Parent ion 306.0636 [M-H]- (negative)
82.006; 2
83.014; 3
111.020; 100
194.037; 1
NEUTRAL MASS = 307.0724
CANDIDATE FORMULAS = C11H14FNO8 (+1.7 ppm), C8H19Cl2N3O5 (+2.3 ppm), C14H14ClN3O3 (-4.9 ppm), C10H15F2N5S2 (-9.2 ppm); 56 CHNOPSFCl formulas within 10 ppm
FORMULA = C14H14ClN3O3
SMILES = Cc1ccc(NC(=O)CCn2[nH]c(=O)ccc2=O)cc1Cl
NAME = N-(3-chloro-4-methylphenyl)-3-(3,6-dioxo-1,2,3,6-tetrahydropyridazin-1-yl)propanamide
INSTRUMENT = Bruker timsTOF Pro 2
COLLISION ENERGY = 40 eV
CCS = 170.0
